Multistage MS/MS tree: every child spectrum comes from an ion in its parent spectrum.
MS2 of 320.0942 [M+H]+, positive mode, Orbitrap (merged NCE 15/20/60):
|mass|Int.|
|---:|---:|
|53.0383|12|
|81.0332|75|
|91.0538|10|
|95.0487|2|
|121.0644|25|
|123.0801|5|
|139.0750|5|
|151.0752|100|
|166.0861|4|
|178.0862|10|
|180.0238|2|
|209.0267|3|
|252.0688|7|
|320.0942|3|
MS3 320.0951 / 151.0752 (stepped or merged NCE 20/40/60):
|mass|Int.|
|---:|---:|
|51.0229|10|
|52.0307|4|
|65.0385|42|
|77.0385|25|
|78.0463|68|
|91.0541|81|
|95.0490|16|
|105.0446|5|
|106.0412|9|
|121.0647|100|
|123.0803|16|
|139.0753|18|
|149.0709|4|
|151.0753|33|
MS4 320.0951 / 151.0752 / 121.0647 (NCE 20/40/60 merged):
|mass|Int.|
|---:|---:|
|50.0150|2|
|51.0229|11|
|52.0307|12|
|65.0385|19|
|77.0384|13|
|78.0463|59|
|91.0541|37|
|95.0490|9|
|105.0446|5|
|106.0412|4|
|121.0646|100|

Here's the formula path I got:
C16H18NO4S+, minus C7H7NO2S gives C9H11O2+, minus CH2O gives C8H9O+
Question: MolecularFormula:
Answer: C16H17NO4S
Question: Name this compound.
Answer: 2-(2,5-dimethoxyphenyl)-3-(2-furylmethyl)-1,3-thiazolidin-4-one
Question: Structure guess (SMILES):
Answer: c1cc(OC)c(C2SCC(=O)N2Cc2ccco2)cc1OC
